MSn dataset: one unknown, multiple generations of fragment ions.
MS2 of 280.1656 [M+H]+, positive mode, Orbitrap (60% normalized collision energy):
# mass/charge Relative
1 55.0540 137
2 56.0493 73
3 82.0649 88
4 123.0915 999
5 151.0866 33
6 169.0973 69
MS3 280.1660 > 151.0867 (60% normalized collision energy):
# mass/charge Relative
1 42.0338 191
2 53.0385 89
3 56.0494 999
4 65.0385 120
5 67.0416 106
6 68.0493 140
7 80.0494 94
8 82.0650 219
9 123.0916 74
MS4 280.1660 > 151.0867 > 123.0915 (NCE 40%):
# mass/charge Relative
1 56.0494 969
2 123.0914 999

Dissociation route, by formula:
C14H22N3O3+ -(C6H11NO2)-> C8H11N2O+ -(CO)-> C7H11N2+
Formula	C14H21N3O3
Smiles	N(CC(=O)O)(CC1CC1)C(=O)Cc1c(C)nn(C)c1C
